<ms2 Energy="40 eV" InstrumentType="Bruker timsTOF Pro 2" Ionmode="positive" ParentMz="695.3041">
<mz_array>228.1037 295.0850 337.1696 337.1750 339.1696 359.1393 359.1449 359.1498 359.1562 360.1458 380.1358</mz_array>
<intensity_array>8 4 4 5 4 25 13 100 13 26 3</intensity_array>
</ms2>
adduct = [2M+Na]+
formula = C19H20N4O2
fragments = 228.1037 C14H14NO2+
groups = amide, benzene ring, piperidine, furan
smiles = CN(c1cccnn1)C1CCN(C(=O)c2cc3ccccc3o2)CC1
